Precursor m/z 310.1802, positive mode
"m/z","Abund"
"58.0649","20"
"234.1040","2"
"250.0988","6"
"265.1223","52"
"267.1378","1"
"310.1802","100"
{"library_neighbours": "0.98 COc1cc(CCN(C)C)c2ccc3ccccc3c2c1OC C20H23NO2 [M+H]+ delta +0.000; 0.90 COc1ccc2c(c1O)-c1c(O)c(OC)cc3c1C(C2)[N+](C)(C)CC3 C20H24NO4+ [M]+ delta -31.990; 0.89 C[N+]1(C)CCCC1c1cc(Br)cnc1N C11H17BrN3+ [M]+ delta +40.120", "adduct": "[M]+", "formula": "C20H24NO2+", "fragments": "265.1223 C18H17O2+; 250.0988 C17H14O2+; 58.0649 C3H8N+", "neutral_losses": "C2H7N (dimethylamine or ethylamine) to 265.1223", "groups": "methoxy; quaternary ammonium; benzene ring", "smiles": "COc1cc2c3c(c1OC)-c1ccccc1CC3[N+](C)(C)CC2", "name": "N-Methylnuciferine", "instrument": "Orbitrap ID-X", "collision_energy": "NCE 20%"}
